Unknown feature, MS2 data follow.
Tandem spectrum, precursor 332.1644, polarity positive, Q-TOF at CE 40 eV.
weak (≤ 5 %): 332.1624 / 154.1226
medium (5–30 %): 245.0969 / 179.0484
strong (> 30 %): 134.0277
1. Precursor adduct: [M+H]+
2. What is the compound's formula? C14H25N3O4S
3. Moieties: amide, alcohol, tertiary amine, sulfonamide, pyrrolidine
4. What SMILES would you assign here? N1(C2CCCC2NC(=O)CN2CCCS2(=O)=O)CCC(O)C1
